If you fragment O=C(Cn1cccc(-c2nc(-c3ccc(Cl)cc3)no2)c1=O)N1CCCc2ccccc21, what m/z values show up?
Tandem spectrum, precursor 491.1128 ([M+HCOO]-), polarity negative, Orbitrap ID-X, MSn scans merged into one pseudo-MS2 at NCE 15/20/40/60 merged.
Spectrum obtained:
41.9984; 94 "CNO-" | 91.0302; 25 | 103.0302; 21 "C6H3N2-" | 130.0663; 19 "C9H8N-" | 132.0818; 36 "C9H10N-" | 147.0201; 17 "C7H3N2O2-" | 175.0147; 19 | 284.0227; 16 "C14H7ClN3O2-" | 312.0174; 91 "C15H7ClN3O3-" | 445.1063; 100 "C24H18ClN4O3-"
